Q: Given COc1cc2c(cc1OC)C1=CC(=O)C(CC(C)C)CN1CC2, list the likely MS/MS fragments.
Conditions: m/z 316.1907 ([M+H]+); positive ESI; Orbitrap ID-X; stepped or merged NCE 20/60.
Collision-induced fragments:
above 30% of base peak: 316.191 [C19H26NO3+]
5-30%: 300.160 [C18H22NO3+]; 272.165 [C17H22NO2+]; 258.112 [C15H16NO3+]
below 5%: 288.196 [C18H26NO2+]; 282.149 [C18H20NO2+]; 244.133 [C15H18NO2+]; 243.089 [C14H13NO3+]; 242.081; 232.097 [C13H14NO3+]; 230.118 [C14H16NO2+]; 218.118 [C13H16NO2+]; 190.086 [C11H12NO2+]
